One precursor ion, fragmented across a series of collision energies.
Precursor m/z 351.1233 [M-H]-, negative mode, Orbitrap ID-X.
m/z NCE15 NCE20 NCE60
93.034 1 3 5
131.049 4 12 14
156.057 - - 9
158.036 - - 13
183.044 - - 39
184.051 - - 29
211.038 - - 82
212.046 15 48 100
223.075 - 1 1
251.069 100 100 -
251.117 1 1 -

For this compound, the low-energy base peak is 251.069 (C16H11O3-) and the high-energy base peak is 212.046 (C13H8O3-).
FRAGMENTS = 251.069 C16H11O3-, 212.046 C13H8O3-, 211.038 C13H7O3-, 184.051 C12H8O2-, 183.044 C12H7O2-, 158.036 C10H6O2-, 131.049 C9H7O-
FORMULA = C21H20O5
SMILES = C#CCOc1ccc(C(=O)c2ccc(OCCCCC(=O)O)cc2)cc1
